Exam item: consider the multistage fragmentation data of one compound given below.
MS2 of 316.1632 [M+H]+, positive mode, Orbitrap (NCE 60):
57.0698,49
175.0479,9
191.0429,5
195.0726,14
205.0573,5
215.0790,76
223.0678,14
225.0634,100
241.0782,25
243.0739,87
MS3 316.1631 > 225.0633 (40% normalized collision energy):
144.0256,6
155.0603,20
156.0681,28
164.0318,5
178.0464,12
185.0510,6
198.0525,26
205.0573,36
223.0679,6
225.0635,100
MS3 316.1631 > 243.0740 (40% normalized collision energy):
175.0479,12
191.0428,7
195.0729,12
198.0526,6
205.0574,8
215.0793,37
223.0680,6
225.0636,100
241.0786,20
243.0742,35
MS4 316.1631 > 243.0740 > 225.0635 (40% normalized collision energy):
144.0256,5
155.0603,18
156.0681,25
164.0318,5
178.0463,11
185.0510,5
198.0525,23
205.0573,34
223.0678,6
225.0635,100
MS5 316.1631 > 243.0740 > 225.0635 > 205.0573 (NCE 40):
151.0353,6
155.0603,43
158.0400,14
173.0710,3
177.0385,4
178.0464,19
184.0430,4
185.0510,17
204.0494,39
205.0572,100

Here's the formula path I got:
C15H21F3N3O+ -(C4H13NO)-> C11H8F3N2+
C15H21F3N3O+ -(C4H11N)-> C11H10F3N2O+ -(H2O)-> C11H8F3N2+ -(FH)-> C11H7F2N2+
Empirical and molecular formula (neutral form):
C15H20F3N3O
Which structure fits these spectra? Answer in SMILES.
CC(C)(C)NC(=O)C1CCN(c2cccc(C(F)(F)F)n2)C1
